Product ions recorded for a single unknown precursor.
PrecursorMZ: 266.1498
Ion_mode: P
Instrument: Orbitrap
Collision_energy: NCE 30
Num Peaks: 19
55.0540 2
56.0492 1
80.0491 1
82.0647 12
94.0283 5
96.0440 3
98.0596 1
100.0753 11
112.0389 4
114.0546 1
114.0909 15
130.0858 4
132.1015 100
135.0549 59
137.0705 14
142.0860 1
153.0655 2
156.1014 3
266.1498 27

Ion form [M+H]+; neutral M computed as 266.1498 - 1.0073 = 265.1425.
We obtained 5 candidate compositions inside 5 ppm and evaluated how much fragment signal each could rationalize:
C13H19N3O3 -0.4 ppm, 100%
C7H20N7O2P +3.4 ppm, 65%
C10H20FN3O4 -4.8 ppm, 63%
Best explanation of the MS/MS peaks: C13H19N3O3 (-0.4 ppm, RDBE 6).
Fragment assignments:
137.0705 C7H9N2O+, loss of C6H11NO2
135.0549 C7H7N2O+, loss of C6H13NO2
132.1015 C6H14NO2+, loss of C7H6N2O
114.0909 C6H12NO+, loss of C7H8N2O2
82.0647 C5H8N+, loss of C8H12N2O3
Matched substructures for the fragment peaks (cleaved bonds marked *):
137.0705 *C(=O)c1cnc(C)nc1C
135.0549 *C(=O)c1cnc(C)nc1C
132.1015 *N1CC(OC)CC1CO
114.0909 *CC1CC(OC)CN1*
Assigned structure C1(CO)CC(OC)CN1C(=O)c1cnc(C)nc1C; molecular formula C13H19N3O3.
